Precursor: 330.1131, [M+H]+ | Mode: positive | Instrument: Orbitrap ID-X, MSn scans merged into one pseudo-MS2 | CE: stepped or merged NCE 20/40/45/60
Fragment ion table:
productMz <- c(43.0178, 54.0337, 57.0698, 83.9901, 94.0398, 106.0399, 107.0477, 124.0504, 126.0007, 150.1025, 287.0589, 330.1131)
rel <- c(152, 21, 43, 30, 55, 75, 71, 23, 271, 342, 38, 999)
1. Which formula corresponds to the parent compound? C14H15N7OS
2. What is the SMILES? Cc1cc(-c2nn3c(-c4cc(CC(C)C)[nH]n4)nnc3s2)no1
